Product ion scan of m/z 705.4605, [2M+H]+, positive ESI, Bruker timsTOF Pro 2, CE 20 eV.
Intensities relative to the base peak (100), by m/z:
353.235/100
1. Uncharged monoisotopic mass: 352.2263
2. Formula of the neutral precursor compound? C21H28N4O
3. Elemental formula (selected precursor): C42H57N8O2+
4. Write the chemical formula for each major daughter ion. 353.235 C21H29N4O+
